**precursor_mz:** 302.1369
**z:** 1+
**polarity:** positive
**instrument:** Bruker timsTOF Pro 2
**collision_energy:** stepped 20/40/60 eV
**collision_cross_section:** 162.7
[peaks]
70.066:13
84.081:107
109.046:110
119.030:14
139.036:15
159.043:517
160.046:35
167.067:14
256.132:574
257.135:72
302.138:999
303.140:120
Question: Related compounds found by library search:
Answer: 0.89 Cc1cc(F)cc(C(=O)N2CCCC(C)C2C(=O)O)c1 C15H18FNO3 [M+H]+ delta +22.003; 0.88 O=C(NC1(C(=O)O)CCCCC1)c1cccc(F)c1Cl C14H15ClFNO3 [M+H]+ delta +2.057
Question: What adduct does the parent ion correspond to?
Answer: [M+H]+
Question: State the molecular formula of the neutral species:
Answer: C15H18F3NO2
Question: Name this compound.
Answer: 1-{3-[4-(trifluoromethyl)phenyl]propyl}pyrrolidine-2-carboxylic acid
Question: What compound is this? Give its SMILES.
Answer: O=C(O)C1CCCN1CCCc1ccc(C(F)(F)F)cc1
